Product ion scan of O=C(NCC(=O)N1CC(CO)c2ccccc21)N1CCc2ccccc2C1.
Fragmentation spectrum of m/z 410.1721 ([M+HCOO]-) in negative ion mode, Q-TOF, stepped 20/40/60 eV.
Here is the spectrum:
#Ion m/z|Rel. Int.|Annotation
100.005|6|
116.050|6|C8H6N-
118.066|14|C8H8N-
175.088|2|C10H11N2O-
201.067|49|C11H9N2O2-
215.082|51|C12H11N2O2-
233.093|36|C12H13N2O3-
334.157|84|C20H20N3O2-
346.159|2|C21H20N3O2-
364.168|100|C21H22N3O3-
